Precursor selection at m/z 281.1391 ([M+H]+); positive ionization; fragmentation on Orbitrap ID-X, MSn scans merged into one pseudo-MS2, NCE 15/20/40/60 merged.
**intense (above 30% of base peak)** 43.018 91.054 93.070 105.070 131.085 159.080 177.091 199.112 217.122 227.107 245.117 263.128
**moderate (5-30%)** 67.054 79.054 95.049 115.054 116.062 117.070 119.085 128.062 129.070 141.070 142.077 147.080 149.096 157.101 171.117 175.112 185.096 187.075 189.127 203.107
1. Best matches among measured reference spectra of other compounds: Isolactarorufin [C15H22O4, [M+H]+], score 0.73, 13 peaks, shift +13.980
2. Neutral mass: 280.1311
3. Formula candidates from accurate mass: C8H20N6O3S (+0.2 ppm), C15H20O5 (+2.7 ppm), C13H25FOS2 (-4.5 ppm); 11 CHNOPSFCl formulas within 5 ppm
4. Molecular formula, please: C15H20O5
5. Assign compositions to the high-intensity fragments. 263.128 C15H19O4+, 245.117 C15H17O3+, 217.122 C14H17O2+, 199.112 C14H15O+, 159.080 C11H11O+, 131.085 C10H11+, 105.070 C8H9+, 43.018 C2H3O+
6. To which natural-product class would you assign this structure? Terpenoids; Sesquiterpenoids
7. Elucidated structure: C=C1C(=O)OC2OC3(C)CCC4C(C)CCC1C24OO3
8. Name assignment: Artemisitene
